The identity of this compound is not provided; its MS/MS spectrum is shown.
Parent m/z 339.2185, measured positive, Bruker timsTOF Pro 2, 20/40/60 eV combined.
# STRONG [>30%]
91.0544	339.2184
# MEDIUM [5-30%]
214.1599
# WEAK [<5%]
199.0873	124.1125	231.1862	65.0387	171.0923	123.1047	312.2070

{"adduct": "[M+H]+", "formula": "C20H26N4O", "name": "N-[(1-benzyl-4-ethylpiperidin-4-yl)methyl]pyridazine-4-carboxamide", "smiles": "CCC1(CNC(=O)c2ccnnc2)CCN(Cc2ccccc2)CC1"}
